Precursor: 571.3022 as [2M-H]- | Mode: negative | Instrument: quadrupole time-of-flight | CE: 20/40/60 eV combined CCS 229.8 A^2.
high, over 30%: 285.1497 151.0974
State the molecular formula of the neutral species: C14H18N6O. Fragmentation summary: 285.1497 C14H17N6O-, 151.0974 C7H11N4-. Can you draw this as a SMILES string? O=C(c1c[nH]nc1C1CC1)N1CCCC(c2nnc[nH]2)C1.
